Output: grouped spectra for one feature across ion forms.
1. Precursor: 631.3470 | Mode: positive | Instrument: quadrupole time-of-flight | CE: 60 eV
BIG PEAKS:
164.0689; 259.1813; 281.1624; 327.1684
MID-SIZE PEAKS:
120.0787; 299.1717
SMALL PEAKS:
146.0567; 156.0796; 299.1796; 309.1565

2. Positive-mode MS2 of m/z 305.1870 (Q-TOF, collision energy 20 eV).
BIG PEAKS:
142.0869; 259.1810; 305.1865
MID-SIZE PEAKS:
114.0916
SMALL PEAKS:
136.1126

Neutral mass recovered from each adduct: 304.1789 from 631.3470 as [2M+Na]+, 304.1797 from 305.1870 as [M+H]+.
1. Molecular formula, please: C17H24N2O3
2. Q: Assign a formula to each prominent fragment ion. from the [2M+Na]+ precursor, 327.1684 C17H24N2NaO3+, 281.1624 C16H22N2NaO+, 259.1813 C16H23N2O+, 164.0689 C7H11NNaO2+, 120.0787 C6H11NNa+
3. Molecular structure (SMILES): CC(C)N(C(=O)CN1CCCC1(C)C(=O)O)c1ccccc1
